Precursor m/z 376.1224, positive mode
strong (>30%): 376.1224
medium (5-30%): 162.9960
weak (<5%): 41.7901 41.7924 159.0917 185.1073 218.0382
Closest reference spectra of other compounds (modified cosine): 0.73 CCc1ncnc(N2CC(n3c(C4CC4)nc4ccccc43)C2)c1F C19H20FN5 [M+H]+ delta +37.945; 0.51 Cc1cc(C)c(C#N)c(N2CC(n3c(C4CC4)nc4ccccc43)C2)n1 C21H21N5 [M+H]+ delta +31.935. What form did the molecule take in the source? [M+H]+. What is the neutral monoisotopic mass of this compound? 375.1154. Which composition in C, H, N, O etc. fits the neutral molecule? C20H17N5OS. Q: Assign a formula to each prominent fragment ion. 218.0382 C10H8N3OS+; 162.9960 C7H3N2OS+. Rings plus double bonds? 15. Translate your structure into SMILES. C1CC1c1nc2ccccc2n1C1CN(C(=O)c2ccc3nsnc3c2)C1. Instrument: Orbitrap ID-X. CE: 20% (normalized).
